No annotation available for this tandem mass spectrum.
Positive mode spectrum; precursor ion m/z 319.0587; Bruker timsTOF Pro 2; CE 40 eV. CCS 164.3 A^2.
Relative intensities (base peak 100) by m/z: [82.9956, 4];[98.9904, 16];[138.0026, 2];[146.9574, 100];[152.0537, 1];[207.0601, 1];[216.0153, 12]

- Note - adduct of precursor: [M+H]+
- Neutral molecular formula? C12H15FN2O3S2
- Structure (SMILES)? O=C(C1CCCN1S(=O)(=O)c1cccs1)N1CC(F)C1
